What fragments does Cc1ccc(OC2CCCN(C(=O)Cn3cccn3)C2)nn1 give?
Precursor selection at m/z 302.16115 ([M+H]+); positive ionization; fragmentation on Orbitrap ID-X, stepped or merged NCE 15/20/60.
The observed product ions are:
1) mass:67.05395 rel_int:6
2) mass:81.04435 rel_int:59
3) mass:82.06475 rel_int:4
4) mass:84.08046 rel_int:18
5) mass:96.08043 rel_int:10
6) mass:138.06607 rel_int:8
7) mass:192.11312 rel_int:100
8) mass:302.16078 rel_int:5
